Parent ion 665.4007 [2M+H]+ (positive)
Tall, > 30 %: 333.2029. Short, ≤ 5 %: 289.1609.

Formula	C16H24N6O2
Fragments	333.2029 C16H25N6O2+
Rdbe	8
Instrument	Bruker timsTOF Pro 2
Collision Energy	20 eV
Ccs	250.9
